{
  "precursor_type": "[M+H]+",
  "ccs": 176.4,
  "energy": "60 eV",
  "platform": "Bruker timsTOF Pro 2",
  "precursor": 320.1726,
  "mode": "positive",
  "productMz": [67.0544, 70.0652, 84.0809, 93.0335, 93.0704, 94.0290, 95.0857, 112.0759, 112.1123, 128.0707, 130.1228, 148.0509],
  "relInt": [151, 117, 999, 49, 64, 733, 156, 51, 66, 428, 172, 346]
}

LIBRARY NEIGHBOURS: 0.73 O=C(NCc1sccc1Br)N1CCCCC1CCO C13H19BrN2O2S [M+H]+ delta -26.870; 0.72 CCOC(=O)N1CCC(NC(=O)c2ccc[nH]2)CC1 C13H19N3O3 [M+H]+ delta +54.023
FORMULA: C15H21N5O3
NAME: N-{[3-(furan-2-yl)-1H-1,2,4-triazol-5-yl]methyl}-2-(2-hydroxyethyl)piperidine-1-carboxamide
SMILES: O=C(NCc1nc(-c2ccco2)n[nH]1)N1CCCCC1CCO
